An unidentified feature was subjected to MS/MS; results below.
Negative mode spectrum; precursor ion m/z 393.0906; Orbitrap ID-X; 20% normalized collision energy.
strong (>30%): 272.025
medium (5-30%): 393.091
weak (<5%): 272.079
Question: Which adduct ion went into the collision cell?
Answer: [M-H]-
Question: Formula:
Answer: C21H18N2O4S
Question: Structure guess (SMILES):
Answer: COc1ccc(CN(C2=NS(=O)(=O)c3ccccc32)c2ccc(O)cc2)cc1
